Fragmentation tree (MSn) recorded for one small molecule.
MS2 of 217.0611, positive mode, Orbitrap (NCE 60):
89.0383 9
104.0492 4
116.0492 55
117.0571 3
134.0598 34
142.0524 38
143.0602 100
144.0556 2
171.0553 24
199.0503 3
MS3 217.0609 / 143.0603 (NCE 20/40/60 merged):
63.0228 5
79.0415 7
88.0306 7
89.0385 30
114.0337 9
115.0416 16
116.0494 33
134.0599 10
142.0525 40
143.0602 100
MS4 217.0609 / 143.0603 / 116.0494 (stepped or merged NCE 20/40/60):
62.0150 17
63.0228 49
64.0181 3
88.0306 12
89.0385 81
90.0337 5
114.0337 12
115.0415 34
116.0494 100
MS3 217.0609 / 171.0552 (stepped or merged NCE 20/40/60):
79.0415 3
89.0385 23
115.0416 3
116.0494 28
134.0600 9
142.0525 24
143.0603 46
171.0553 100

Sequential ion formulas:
C11H9N2O3+, minus C2H2O3 gives C9H7N2+, minus CHN gives C8H6N+
C11H9N2O3+, minus CH2O2 gives C10H7N2O+
1. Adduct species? [M+H]+
2. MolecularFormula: C11H8N2O3
3. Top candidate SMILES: O=C(O)c1ccc(-c2cccnc2)[nH]c1=O
